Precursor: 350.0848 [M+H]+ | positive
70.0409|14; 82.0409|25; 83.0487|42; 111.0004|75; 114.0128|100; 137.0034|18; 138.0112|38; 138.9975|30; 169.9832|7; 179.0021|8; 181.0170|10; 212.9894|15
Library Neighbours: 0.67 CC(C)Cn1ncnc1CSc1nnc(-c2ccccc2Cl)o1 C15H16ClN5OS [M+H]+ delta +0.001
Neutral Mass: 349.0764
Candidate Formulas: C17H16FNO4S (-2.5 ppm), C15H16ClN5OS (+3.2 ppm), C12H13F6NO4 (+7.6 ppm); 101 CHNOPSFCl formulas within 10 ppm
Formula: C15H16ClN5OS
Fragments: 212.9894 C8H6ClN2OS+, 114.0128 C3H4N3S+, 82.0409 C3H4N3+
Smiles: CC(C)(C)n1ncnc1CSc1nnc(-c2cccc(Cl)c2)o1
Instrument: Bruker timsTOF Pro 2
Collision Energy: 60 eV
